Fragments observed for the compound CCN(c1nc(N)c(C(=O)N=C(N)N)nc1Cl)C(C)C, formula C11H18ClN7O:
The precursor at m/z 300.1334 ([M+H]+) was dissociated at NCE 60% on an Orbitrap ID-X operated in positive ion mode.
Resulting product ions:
Intense [30-100%]: [129.0214]
Moderate [5-30%]: [100.9901	171.0688	189.0542	199.0386	217.0494]
Faint [0-5%]: [102.0104	108.0556	116.0010	135.0666	136.0745	143.0120	143.0372	144.0324	171.0437]
